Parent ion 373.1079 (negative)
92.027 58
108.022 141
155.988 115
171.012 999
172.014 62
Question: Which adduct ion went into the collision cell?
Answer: [M+HCOO]-
Question: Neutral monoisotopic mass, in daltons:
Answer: 328.1093
Question: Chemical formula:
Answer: C14H20N2O5S
Question: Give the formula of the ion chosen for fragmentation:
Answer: C15H21N2O7S-
Question: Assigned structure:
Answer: CS(=O)(=O)c1ccc(OCCNC(=O)N2CCOCC2)cc1
Question: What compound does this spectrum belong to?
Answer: N-[2-(4-methanesulfonylphenoxy)ethyl]morpholine-4-carboxamide
Question: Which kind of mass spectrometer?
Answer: Bruker timsTOF Pro 2
Question: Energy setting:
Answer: stepped 20/40/60 eV
Question: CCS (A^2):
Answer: 187.2
